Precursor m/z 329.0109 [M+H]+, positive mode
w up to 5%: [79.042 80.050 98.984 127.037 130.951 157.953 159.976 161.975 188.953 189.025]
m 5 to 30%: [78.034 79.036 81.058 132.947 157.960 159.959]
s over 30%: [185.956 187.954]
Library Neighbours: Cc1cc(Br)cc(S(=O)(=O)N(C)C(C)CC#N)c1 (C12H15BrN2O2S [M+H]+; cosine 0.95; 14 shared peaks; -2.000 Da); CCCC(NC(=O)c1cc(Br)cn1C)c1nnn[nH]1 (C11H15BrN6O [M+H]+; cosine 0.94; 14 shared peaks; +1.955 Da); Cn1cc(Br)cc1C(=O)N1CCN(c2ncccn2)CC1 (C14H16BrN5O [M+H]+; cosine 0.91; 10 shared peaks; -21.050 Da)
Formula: C10H12BrF3N2O2
Fragments: 159.976 C5H7BrN+, 157.960 C5H5BrN+, 81.058 C5H7N+, 79.036 C3H5F2+, 78.034 C5H4N+
Groups: amide, alcohol, trifluoromethyl, aryl bromide
Smiles: Cn1cc(Br)cc1C(=O)NCCC(O)C(F)(F)F
Instrument: Bruker timsTOF Pro 2
Collision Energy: 40 eV
Ccs: 159.8
